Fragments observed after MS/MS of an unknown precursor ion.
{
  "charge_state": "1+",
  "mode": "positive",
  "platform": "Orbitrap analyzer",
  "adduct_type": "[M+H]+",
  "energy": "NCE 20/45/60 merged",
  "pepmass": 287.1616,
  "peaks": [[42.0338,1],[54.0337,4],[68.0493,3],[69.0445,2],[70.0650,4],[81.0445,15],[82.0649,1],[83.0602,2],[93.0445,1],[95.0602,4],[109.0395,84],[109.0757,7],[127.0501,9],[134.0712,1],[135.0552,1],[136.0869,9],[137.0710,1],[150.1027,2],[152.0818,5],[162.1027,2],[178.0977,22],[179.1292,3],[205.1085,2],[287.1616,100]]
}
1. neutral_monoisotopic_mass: 286.1542
2. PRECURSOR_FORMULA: C14H19N6O+
3. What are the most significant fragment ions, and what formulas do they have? 178.0977 C9H12N3O+; 152.0818 C7H10N3O+; 136.0869 C7H10N3+; 109.0395 C5H5N2O+; 81.0445 C4H5N2+
4. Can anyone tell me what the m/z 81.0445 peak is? C4H5N2+
5. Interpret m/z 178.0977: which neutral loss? C5H7N3
6. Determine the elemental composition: C14H18N6O
7. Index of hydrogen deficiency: 9
8. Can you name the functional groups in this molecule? amide; aniline nitrogen; piperazine; imidazole; pyrimidine
9. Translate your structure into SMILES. Cc1nccc(N2CCN(C(=O)c3cncn3C)CC2)n1
